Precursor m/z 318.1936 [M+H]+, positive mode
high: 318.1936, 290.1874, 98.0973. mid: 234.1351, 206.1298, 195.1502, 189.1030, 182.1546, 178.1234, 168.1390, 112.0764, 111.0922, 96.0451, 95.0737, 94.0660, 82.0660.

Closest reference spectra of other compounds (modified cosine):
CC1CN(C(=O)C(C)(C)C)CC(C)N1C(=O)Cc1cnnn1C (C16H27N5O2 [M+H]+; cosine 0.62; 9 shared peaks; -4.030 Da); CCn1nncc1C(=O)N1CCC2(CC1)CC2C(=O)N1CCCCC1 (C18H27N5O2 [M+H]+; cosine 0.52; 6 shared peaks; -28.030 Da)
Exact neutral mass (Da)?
317.1852
Which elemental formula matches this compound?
C16H23N5O2
PRECURSOR_FORMULA:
C16H24N5O2+
Number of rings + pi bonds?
8
Translate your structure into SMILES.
CC(C)(C)C(=O)N1CCC(Cn2nnc(-c3ccco3)n2)CC1
Instrument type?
Bruker timsTOF Pro 2
Which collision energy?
20 eV
